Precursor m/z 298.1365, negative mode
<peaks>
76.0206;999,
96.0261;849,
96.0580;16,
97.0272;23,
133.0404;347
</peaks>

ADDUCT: [M-H]-
CANDIDATE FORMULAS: C17H18FN3O (+1.3 ppm), C7H19F2N9S (-4.8 ppm), C16H23ClFNO (-4.8 ppm), C9H17N9O3 (-5.5 ppm); 26 CHNOPSFCl formulas within 10 ppm
FORMULA: C17H18FN3O
PRECURSOR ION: C17H17FN3O-
FRAGMENTS: 133.0404 C7H5N2O-; 96.0261 C5H3FN-
SMILES: O=C(Nc1cccc(NC2CCCC2)c1)c1ccncc1F
INSTRUMENT: Bruker timsTOF Pro 2
COLLISION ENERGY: 60 eV
CCS: 178.6
